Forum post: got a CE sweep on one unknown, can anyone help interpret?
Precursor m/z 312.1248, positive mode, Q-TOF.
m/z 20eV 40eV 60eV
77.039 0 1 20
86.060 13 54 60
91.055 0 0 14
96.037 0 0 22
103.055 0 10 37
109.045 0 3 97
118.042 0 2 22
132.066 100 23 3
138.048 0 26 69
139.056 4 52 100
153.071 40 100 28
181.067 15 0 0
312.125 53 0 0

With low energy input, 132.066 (C5H10NO3+) is the prominent product ion; with high energy input, 139.056 (C8H8FO+) is.
{"adduct": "[M+H]+", "fragments": "181.067 C10H10FO2+, 153.071 C9H10FO+, 139.056 C8H8FO+, 138.048 C8H7FO+, 132.066 C5H10NO3+, 118.042 C8H6O+, 109.045 C7H6F+, 96.037 C6H5F+", "formula": "C15H18FNO5", "smiles": "COc1cccc(CCC(=O)N2CCOC(C(=O)O)C2)c1F"}
